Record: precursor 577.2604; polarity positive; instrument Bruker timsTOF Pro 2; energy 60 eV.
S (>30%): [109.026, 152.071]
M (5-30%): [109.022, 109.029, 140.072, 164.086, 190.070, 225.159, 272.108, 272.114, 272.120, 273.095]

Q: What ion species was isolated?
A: [2M+H]+
Q: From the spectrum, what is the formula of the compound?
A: C16H17FN2O2
Q: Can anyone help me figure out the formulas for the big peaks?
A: 272.108 C16H15FNO2+, 152.071 C8H10NO2+, 109.026 C6H5O2+
Q: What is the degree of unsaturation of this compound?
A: 9
Q: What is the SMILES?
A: c1(C(=O)N2CCNC(c3cccc(F)c3)C2)occc1C
